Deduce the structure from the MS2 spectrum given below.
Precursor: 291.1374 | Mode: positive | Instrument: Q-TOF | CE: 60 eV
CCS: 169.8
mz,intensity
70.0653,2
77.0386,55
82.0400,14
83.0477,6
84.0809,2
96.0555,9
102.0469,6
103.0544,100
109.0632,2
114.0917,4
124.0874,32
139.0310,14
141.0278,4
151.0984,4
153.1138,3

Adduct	[M+H]+
Precursor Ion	C15H20ClN4+
Formula	C15H19ClN4
Rdbe	8
Smiles	CC(c1ccc(Cl)cc1)N1CCCC(c2nnc[nH]2)C1
